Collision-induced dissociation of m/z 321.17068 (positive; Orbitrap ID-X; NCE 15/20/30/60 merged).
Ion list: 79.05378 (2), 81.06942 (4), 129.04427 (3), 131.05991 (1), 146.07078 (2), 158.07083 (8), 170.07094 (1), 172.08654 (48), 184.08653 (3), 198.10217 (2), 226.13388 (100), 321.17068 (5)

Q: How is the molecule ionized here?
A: [M+H]+
Q: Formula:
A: C19H20N4O
Q: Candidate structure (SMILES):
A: c1ccc2c(N3CCCC(COc4ccncc4)C3)ncnc2c1
